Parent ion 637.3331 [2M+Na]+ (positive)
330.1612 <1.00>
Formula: C16H25N3OS
Fragments: 330.1612 C16H25N3NaOS+
Instrument: Bruker timsTOF Pro 2
Collision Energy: 40 eV
Ccs: 251.5
